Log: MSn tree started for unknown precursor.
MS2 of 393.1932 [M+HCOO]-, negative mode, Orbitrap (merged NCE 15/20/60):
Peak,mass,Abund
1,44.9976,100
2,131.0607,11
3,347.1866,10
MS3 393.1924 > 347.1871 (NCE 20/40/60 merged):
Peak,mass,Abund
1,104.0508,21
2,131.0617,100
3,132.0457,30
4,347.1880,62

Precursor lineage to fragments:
C22H25N4O3- -(CH2O2)-> C21H23N4O-
Formula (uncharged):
C21H24N4O
Top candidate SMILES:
Cn1c(C2CCCCN2C(=O)NCc2ccccc2)nc2ccccc21
State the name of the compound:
N-benzyl-2-(1-methyl-1H-1,3-benzodiazol-2-yl)piperidine-1-carboxamide
